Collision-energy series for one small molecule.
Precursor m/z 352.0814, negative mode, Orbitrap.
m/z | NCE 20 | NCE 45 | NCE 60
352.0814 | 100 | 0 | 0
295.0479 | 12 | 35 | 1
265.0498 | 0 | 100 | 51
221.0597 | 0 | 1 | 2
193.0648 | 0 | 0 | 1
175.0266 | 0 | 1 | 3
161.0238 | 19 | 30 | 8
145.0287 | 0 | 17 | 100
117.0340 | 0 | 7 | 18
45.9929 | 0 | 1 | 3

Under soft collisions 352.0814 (C19H14NO6-) leads; under hard collisions 145.0287 (C9H5O2-) leads.
Adduct: [M-H]-
Fragments: 295.0479 C16H9NO5-; 265.0498 C16H9O4-; 161.0238 C9H5O3-; 145.0287 C9H5O2-; 117.0340 C8H5O-
Formula: C19H15NO6
Name: Acenocoumarol
Smiles: CC(=O)CC(c1ccc([N+](=O)[O-])cc1)c1c(O)c2ccccc2oc1=O
